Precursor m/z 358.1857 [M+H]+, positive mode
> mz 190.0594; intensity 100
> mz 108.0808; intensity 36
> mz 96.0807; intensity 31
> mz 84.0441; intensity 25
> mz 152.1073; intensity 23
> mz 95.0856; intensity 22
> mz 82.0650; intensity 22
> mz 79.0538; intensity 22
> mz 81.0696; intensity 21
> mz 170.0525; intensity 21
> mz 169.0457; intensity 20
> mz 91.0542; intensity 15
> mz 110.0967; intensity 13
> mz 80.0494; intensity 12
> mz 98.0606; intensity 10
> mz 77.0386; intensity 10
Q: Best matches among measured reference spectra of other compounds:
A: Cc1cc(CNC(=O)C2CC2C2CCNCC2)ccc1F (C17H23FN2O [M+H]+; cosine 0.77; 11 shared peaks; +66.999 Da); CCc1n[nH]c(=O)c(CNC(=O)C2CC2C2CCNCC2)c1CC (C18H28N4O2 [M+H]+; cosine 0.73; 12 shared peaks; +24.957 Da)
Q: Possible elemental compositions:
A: C16H22F3N5O (+2.2 ppm), C14H27F3N3O2P (-2.4 ppm), C19H21F2N5 (+5.4 ppm), C11H25F2N7O2S (+7.2 ppm), C16H27F4NOS (+9.7 ppm); 45 CHNOPSFCl formulas within 10 ppm
Q: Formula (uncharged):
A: C16H22F3N5O
Q: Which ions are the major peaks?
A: 190.0594 C7H7F3N3+, 152.1073 C9H14NO+, 108.0808 C7H10N+, 96.0807 C6H10N+, 95.0856 C7H11+, 84.0441 C4H6NO+, 82.0650 C5H8N+, 79.0538 C6H7+
Q: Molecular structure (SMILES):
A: O=C(NCCNc1nccc(C(F)(F)F)n1)C1CC1C1CCNCC1
Q: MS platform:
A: Bruker timsTOF Pro 2
Q: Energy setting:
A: 60 eV
Q: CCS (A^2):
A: 176.6
